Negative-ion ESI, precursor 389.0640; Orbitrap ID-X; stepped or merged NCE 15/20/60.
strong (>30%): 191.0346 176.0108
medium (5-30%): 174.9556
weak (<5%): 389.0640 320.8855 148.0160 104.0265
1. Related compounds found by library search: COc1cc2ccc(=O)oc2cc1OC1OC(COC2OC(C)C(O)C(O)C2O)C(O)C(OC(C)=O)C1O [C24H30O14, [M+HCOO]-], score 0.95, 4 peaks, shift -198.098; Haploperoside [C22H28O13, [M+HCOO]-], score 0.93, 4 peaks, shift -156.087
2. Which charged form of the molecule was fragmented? [M+Cl]-
3. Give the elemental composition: C16H18O9
4. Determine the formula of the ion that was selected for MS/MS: C16H18ClO9-
5. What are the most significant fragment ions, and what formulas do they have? 191.0346 C10H7O4-; 176.0108 C9H4O4-; 148.0160 C8H4O3-
6. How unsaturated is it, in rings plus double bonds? 8
7. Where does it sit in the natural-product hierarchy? Shikimates and Phenylpropanoids / Coumarins / Simple coumarins
8. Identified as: Scopolin
9. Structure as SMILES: COc1cc2ccc(=O)oc2cc1OC1OC(CO)C(O)C(O)C1O
